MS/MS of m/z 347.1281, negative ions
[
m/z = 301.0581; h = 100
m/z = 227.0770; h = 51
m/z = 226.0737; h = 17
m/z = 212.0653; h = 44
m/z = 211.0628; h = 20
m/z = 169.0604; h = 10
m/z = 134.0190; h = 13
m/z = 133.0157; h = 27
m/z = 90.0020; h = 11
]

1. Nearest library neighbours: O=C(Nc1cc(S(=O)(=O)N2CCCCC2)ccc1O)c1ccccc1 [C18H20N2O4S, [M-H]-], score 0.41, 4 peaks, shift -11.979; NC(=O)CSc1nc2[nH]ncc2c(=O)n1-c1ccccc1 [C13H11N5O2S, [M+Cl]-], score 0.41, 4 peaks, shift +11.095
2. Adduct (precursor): [M+Cl]-
3. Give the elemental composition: C17H20N4O2
4. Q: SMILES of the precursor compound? CCOc1ccc(CC(=O)NC2CN(c3cnccn3)C2)cc1
5. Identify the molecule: 2-(4-ethoxyphenyl)-N-[1-(pyrazin-2-yl)azetidin-3-yl]acetamide
6. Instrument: Orbitrap ID-X, MSn scans merged into one pseudo-MS2
7. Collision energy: NCE 15/20/40/60 merged
